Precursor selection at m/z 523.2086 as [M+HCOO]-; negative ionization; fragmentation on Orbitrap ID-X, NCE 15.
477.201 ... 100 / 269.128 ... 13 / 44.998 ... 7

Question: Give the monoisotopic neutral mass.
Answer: 478.2104
Question: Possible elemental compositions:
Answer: C27H30N2O6 (0.0 ppm), C22H39ClF4S2 (-2.9 ppm), C13H36ClN10O3PS (-3.1 ppm), C16H37F2N6O2PS2 (-4.4 ppm); 122 CHNOPSFCl formulas within 5 ppm
Question: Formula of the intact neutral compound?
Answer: C27H30N2O6
Question: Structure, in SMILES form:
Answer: c1oc(CN2c3ccccc3CC2C)cc(=O)c1OCC(=O)NCCc1ccc(OC)c(OC)c1
